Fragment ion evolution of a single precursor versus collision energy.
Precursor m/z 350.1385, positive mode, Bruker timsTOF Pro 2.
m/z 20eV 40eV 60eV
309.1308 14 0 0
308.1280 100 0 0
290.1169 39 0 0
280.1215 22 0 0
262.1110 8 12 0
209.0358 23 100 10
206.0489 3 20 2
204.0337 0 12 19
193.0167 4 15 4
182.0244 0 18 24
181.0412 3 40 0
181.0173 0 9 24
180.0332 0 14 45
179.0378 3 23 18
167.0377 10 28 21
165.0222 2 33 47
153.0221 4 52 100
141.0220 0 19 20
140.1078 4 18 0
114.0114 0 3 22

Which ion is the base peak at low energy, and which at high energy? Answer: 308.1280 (C14H19ClN5O+) and 153.0221 (C7H6ClN2+), respectively.
The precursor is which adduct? [M+H]+. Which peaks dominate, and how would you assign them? 308.1280 C14H19ClN5O+; 290.1169 C14H17ClN5+; 193.0167 C9H6ClN2O+; 181.0173 C8H6ClN2O+; 167.0377 C8H8ClN2+; 165.0222 C8H6ClN2+; 153.0221 C7H6ClN2+; 141.0220 C6H6ClN2+. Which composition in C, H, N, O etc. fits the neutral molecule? C16H20ClN5O2. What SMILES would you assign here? CC(=O)Nc1ccc(Cl)cc1NC(=O)c1cn(CCC(C)C)nn1.
